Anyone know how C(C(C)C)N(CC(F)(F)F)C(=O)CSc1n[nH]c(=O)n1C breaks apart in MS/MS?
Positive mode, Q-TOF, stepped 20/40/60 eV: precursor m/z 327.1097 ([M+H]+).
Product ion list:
172.018	100	C5H6N3O2S+
327.110	39	C11H18F3N4O2S+
144.023	32	C4H6N3OS+
74.007	16
154.084	6	C6H11F3N+
71.025	5
112.037	3	C3H5F3N+
140.032	2	C4H5F3NO+
100.051	2	C3H6N3O+
130.008	2
